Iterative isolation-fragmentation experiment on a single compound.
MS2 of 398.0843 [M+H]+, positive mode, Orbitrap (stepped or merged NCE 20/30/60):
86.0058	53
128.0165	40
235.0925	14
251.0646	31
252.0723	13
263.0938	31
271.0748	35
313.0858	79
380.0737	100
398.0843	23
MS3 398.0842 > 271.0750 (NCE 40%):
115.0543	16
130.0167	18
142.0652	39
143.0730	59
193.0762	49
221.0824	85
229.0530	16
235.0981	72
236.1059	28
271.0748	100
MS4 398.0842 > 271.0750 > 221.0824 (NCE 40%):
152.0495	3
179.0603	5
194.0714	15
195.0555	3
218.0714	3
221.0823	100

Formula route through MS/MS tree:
C19H17ClN5OS+ -(C5H5NOS)-> C14H12ClN4+ -(CH3Cl)-> C13H9N4+
- Formula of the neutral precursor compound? C19H16ClN5OS
- Putative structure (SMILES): CC(O)(C#Cc1ccc2c(c1)N(c1nc(N)ncc1Cl)CC2)c1nccs1
